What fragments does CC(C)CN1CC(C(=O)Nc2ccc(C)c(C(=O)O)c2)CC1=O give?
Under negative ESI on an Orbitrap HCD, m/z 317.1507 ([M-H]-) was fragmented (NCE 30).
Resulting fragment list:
strong (>30%): 106.0659 [C7H8N-] 166.0869 [C9H12NO2-] 188.0712 [C11H10NO2-] 217.0979 [C12H13N2O2-] 273.1605 [C16H21N2O2-]
medium (5-30%): 41.9981 [CNO-] 154.0869 [C8H12NO2-] 160.0763 [C10H10NO-] 183.1133 [C9H15N2O2-] 255.1502 [C16H19N2O-] 317.1503 [C17H21N2O4-]
weak (<5%): 44.9979 [CHO2-] 98.0245 [C4H4NO2-] 126.0924 [C7H12NO-] 187.0640 [C11H9NO2-]
